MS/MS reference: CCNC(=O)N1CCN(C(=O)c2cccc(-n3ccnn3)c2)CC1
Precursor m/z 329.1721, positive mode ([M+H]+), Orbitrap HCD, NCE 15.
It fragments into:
strong (>30%): 144.0444 [C9H6NO+] 251.1757 258.1351 [C13H16N5O+]
medium (5-30%): 201.0772 [C10H9N4O+] 230.1293 [C13H16N3O+] 301.1412 [C14H17N6O2+] 329.1725 [C16H21N6O2+]
weak (<5%): 172.0506 [C9H6N3O+]
